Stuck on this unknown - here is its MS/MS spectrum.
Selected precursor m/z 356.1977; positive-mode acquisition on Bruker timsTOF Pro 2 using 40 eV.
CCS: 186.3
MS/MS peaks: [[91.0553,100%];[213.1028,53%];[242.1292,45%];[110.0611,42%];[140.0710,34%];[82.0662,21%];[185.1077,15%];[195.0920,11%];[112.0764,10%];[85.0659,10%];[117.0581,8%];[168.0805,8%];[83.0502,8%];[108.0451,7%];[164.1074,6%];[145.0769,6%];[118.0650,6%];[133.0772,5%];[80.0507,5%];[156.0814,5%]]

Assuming [M+H]+, subtracting the adduct gives 356.1977 - 1.0073 = 355.1904 Da for the neutral.
For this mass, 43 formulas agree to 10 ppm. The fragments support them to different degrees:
C20H25N3O3 +2.3 ppm, 100%
C14H26N7O2P +5.2 ppm, 95%
C13H22FN9O2 +6.7 ppm, 82%
The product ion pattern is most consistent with C20H25N3O3 (mass error +2.3 ppm, RDBE 10).
Here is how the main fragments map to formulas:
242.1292 C14H16N3O+, loss of C6H10O2
213.1028 C13H13N2O+, loss of C7H13NO2
185.1077 C12H13N2+, loss of C8H13NO3
140.0710 C7H10NO2+, loss of C13H16N2O
110.0611 C6H8NO+, loss of C14H18N2O2
91.0553 C7H7+, loss of C13H19N3O3; benzyl/tropylium
82.0662 C5H8N+, loss of C15H18N2O3
Matched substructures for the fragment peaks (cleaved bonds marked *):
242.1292 *N1CCC(*)(c2nc(Cc3ccccc3)no2)CC1
140.0710 *C(=O)N1CCC(*)(OC)CC1
91.0553 *Cc1ccccc1
Solution: 1-[4-(3-benzyl-1,2,4-oxadiazol-5-yl)-4-methoxypiperidin-1-yl]-2-cyclopropylethan-1-one (C20H25N3O3), SMILES COC1(c2nc(Cc3ccccc3)no2)CCN(C(=O)CC2CC2)CC1.
